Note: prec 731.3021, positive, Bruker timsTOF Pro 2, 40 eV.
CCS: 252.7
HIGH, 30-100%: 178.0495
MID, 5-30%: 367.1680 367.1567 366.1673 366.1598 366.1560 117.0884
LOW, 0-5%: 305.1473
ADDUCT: [2M+H]+
FORMULA: C19H19N5O3
SMILES: CCc1n[nH]c(-c2ccccc2NC(=O)c2ccc(OCC(N)=O)cc2)n1
